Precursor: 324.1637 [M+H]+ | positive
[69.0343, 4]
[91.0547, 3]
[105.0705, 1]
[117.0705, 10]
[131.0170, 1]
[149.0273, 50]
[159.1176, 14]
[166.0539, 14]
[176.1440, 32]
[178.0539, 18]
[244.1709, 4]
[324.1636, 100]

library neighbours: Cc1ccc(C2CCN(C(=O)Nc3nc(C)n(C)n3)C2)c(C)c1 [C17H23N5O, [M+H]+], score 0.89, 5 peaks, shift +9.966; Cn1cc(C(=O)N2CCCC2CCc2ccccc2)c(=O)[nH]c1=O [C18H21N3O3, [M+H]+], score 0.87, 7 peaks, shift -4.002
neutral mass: 323.1555
formula: C17H25NO3S
rdbe: 6
groups: amide; sulfone; benzene ring; pyrrolidine
smiles: CC(CS(C)(=O)=O)C(=O)N1CCC(Cc2ccccc2)C1C
instrument: Bruker timsTOF Pro 2
collision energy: 20 eV
ccs: 175.3
